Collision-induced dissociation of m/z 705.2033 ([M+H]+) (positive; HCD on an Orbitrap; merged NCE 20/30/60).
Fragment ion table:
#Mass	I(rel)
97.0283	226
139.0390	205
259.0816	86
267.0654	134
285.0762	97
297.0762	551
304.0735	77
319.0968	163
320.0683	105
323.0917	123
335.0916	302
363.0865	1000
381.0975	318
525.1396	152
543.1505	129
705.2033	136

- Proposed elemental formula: C33H36O17
- Suggested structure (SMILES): COc1c(C2OCC(OC(C)=O)C(OC(C)=O)C2OC(C)=O)c(O)cc2oc(-c3ccc(OC4OC(CO)C(O)C(O)C4O)cc3)cc(=O)c12
